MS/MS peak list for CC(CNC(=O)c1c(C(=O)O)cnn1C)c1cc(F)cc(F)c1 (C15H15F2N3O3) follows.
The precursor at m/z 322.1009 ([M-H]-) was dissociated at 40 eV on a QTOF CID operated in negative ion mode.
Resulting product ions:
m/z (Th) | RA | Ion
196.058 | 2 | C10H8F2NO-
141.052 | 100 | C8H7F2-
139.036 | 17 | C8H5F2-
119.030 | 5 | C8H4F-
81.045 | 6 | C4H5N2-
CCS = 184.7
